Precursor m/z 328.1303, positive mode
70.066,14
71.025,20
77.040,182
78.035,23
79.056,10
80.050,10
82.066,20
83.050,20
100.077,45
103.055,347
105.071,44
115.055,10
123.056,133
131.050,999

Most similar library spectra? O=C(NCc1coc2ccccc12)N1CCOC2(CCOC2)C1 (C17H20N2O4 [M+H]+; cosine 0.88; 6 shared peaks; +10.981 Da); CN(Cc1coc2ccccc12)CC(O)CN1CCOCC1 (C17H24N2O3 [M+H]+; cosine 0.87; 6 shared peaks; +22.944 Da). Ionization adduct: [M+H]+. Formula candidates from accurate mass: C16H22ClNO4 (-2.2 ppm), C17H17N3O4 (+3.4 ppm), C17H17F4NO (-4.9 ppm), C13H23ClFNO5 (-5.7 ppm), C10H14FN9O3 (+8.1 ppm); 49 CHNOPSFCl formulas within 10 ppm. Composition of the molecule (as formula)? C17H17N3O4. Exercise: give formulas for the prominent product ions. 131.050 C9H7O+, 123.056 C6H7N2O+, 105.071 C8H9+, 103.055 C8H7+, 100.077 C5H10NO+, 77.040 C6H5+. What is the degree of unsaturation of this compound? 11. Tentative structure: O=C(Cc1coc2ccccc12)NC1(c2ncon2)CCOCC1. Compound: 2-(1-benzofuran-3-yl)-N-[4-(1,2,4-oxadiazol-3-yl)oxan-4-yl]acetamide. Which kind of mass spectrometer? Bruker timsTOF Pro 2. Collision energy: 60 eV.
